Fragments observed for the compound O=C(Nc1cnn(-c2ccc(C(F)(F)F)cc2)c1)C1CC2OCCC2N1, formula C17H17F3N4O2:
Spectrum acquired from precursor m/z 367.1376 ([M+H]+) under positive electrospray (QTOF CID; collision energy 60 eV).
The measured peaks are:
above 30% of base peak	94.066,112.077 [C6H10NO+]
5-30%	93.058
below 5%	77.040,78.035,84.082 [C5H10N+],95.050
CCS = 194.2
